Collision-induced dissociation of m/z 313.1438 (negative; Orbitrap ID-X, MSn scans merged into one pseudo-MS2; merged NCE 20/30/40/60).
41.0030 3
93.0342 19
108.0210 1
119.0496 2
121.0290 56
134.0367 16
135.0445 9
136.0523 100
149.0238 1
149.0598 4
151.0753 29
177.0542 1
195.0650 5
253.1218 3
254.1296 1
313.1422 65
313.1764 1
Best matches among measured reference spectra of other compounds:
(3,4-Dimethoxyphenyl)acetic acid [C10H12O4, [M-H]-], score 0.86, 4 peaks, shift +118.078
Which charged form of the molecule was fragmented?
[M-H]-
Formulas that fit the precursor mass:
C17H24F2OS (-1.6 ppm), C19H22O4 (-2.3 ppm), C12H27FN2O2S2 (+4.1 ppm), C13H27ClO6 (+4.6 ppm); 17 CHNOPSFCl formulas within 5 ppm
Neutral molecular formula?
C19H22O4
Peak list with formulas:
151.0753 C9H11O2-, 136.0523 C8H8O2-, 121.0290 C7H5O2-
Tentative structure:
COc1ccc(CCC(=O)O)cc1OCCCc1ccccc1
Which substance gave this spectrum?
3-(4-Methoxy-3-(3-phenylpropoxy)phenyl)propanoic acid
